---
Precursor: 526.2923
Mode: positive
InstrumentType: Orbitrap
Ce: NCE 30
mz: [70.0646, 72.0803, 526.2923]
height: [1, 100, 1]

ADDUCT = [M+H]+
FORMULA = C30H35N7O2
SMILES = C=CC(=O)Nc1cc(Nc2nccc(-c3cn(C4CC4)c4ccccc34)n2)c(OC)cc1N(C)CCN(C)C
NAME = Almonertinib
